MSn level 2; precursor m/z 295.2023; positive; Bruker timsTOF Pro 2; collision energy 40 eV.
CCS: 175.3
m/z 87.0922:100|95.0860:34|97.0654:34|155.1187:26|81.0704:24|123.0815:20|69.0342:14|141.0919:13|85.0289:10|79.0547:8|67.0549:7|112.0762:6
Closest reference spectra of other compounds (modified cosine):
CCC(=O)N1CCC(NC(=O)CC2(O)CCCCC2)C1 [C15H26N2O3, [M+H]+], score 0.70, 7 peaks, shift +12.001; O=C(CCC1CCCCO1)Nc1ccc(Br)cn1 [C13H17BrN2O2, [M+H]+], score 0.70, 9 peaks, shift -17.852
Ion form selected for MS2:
[M+H]+
Formula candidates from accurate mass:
C13H27FN2O4 (-1.6 ppm), C16H26N2O3 (+2.3 ppm), C15H31ClO3 (-3.9 ppm), C11H27ClN6O (+5.2 ppm); 13 CHNOPSFCl formulas within 10 ppm
State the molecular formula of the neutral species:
C16H26N2O3
Assigned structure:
O=C(CCC1CCCCO1)N1CCN(C(=O)C2CC2)CC1
